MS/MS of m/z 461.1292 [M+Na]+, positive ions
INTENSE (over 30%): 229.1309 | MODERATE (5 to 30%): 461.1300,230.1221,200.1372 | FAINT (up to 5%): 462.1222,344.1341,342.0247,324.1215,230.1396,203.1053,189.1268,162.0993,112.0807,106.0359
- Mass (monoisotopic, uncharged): 438.1395
- Possible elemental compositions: C19H26N4O4S2 (+1.0 ppm), C15H27Cl2F3N4O3 (-2.9 ppm), C18H22N4O9 (+3.0 ppm), C29H23ClO2 (+3.0 ppm), C13H21F6N6O2P (+7.3 ppm); 259 CHNOPSFCl formulas within 10 ppm
- What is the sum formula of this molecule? C19H26N4O4S2
- Connectivity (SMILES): CCN(Cc1ccc(C(=O)N(C)C)cc1)C(=O)NCc1ccc(S(=O)(=O)NC)s1
- Exam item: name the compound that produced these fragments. 4-{[ethyl({[5-(methylsulfamoyl)thiophen-2-yl]methyl}carbamoyl)amino]methyl}-N,N-dimethylbenzamide
- Which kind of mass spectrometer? Bruker timsTOF Pro 2
- Energy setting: 40 eV
- Collision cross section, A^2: 203.8
